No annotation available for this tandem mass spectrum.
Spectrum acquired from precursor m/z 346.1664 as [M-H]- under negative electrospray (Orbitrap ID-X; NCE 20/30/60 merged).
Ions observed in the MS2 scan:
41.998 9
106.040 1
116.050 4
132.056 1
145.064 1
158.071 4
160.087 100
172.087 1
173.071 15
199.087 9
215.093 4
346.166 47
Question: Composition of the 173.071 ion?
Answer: C10H9N2O-
Question: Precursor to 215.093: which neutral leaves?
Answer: C9H9N
Question: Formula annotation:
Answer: C20H21N5O
Question: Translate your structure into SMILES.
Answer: C(C(=O)NCCCc1cnc2cc(C)nn2c1)n1ccc2ccccc21
